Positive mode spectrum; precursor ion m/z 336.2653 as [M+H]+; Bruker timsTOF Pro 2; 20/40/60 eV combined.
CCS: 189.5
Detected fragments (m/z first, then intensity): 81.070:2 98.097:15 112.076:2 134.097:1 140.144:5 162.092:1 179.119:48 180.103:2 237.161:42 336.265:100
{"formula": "C19H33N3O2", "groups": "amide; tertiary amine", "smiles": "CC(CN1CCCCCC1)NC(=O)CCc1ncc(C(C)(C)C)o1"}
